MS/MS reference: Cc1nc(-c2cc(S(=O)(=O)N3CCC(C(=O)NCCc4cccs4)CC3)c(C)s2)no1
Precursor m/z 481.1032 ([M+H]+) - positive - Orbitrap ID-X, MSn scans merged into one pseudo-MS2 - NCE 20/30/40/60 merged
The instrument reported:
strong (>30%): 67.0542 96.0027 111.0262 195.0222 230.0054 242.9893 272.0159 301.0675 326.0626 354.0572 481.1023
medium (5-30%): 43.0178 44.9794 82.0650 93.0446 128.0525 137.0167 153.9956 179.0274 200.9787
